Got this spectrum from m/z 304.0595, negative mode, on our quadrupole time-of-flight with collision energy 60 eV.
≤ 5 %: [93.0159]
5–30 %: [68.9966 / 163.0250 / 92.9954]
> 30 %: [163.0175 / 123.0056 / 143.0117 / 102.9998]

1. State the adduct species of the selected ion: [M-H]-
2. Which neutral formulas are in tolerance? C16H10F3NO2 (+1.4 ppm), C13H11F4NO3 (-2.4 ppm), C10H12F5NO4 (-6.1 ppm), C11H13F2N3O3S (+7.2 ppm); 60 CHNOPSFCl formulas within 10 ppm
3. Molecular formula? C13H11F4NO3
4. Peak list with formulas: 163.0175 C7H3F4-, 143.0117 C7H2F3-, 123.0056 C7HF2-, 68.9966 CF3-
5. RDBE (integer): 7
6. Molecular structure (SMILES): O=C(O)C1CCN(C(=O)c2ccc(F)cc2C(F)(F)F)C1
